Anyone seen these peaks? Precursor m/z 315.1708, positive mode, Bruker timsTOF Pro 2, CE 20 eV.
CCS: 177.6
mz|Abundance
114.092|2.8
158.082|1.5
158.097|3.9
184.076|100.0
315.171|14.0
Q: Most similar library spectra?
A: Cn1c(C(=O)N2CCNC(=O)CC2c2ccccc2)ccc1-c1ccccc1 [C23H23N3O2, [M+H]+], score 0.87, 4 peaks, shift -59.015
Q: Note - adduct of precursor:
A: [M+H]+
Q: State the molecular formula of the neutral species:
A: C18H22N2O3
Q: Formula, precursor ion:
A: C18H23N2O3+
Q: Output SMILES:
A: COC1CC(CO)N(C(=O)c2ccc(-c3ccccc3)n2C)C1
